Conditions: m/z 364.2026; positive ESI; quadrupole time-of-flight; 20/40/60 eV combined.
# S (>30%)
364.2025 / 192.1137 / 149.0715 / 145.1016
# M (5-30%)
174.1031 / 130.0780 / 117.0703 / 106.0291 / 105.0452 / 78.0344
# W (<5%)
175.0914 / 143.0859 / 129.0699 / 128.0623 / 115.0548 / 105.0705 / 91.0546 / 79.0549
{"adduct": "[M+H]+", "candidate_formulas": "C15H30F4NO2P (+0.8 ppm), C19H26FN3O3 (-1.4 ppm), C22H25N3O2 (+1.8 ppm), C14H26F5N3O2 (+2.2 ppm), C12H29N9S2 (-9.4 ppm); 43 CHNOPSFCl formulas within 10 ppm", "formula": "C22H25N3O2", "diagnostic_ions": "91.0546 = benzyl/tropylium", "smiles": "O=C(Cc1ccc2c(c1)CCCC2)N1CCN(C(=O)c2ccccn2)CC1", "name": "1-[4-(pyridine-2-carbonyl)piperazin-1-yl]-2-(5,6,7,8-tetrahydronaphthalen-2-yl)ethan-1-one"}
